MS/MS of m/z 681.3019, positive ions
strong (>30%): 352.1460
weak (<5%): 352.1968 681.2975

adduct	[2M+Na]+
formula	C18H23N3OS
fragments	352.1460 C18H23N3NaOS+
rdbe	9
instrument	Bruker timsTOF Pro 2
collision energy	20 eV
ccs	268.0
